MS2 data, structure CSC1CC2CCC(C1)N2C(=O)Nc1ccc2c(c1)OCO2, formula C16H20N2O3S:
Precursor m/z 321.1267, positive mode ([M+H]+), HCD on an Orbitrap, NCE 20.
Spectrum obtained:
- DOMINANT (above 30% of base peak): 184.079 [C9H14NOS+]
- INTERMEDIATE (5-30%): 93.070 [C7H9+] / 110.096 [C7H12N+] / 158.100 [C8H16NS+] / 321.126 [C16H21N2O3S+]
- MINOR (below 5%): 136.076 [C8H10NO+] / 141.073 [C8H13S+] / 163.039
